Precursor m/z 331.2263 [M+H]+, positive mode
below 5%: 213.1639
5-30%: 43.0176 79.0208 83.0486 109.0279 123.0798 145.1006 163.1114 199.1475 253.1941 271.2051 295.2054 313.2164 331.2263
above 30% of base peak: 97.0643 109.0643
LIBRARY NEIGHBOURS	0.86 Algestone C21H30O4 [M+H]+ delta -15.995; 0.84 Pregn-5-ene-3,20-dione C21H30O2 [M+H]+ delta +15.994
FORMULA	C21H30O3
CLASS	Lipids and lipid-like molecules > Steroids and steroid derivatives > Pregnane steroids
SMILES	CC(=O)C1(O)CCC2C3CCC4=CC(=O)CCC4(C)C3CCC21C
NAME	hydroxyprogesterone
REPORTED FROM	Homo sapiens
INSTRUMENT	Orbitrap ID-X
COLLISION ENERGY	NCE 30%
